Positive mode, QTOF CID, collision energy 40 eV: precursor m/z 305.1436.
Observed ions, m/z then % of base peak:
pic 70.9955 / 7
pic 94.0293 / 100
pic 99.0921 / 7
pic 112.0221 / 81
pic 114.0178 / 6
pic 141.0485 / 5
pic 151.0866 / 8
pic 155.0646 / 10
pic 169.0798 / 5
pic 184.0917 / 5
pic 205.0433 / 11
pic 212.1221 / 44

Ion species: [M+H]+. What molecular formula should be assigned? C15H20N4OS. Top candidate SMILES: Cc1nc(CN2CCCN(C(=O)c3cc[nH]c3)CC2)cs1.
